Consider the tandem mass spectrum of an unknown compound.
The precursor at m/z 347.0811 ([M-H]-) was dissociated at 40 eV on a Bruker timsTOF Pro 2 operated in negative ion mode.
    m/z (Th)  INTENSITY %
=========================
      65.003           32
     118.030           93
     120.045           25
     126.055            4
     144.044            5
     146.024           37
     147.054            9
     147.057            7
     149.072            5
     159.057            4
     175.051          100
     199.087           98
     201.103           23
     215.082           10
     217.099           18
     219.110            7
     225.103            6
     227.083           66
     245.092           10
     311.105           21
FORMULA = C17H17ClN2O4
GROUPS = amide, alcohol, benzene ring, piperidine, furan, aryl chloride
SMILES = O=C(Nc1cccc(C(=O)N2CCCC(O)C2)c1)c1ccc(Cl)o1
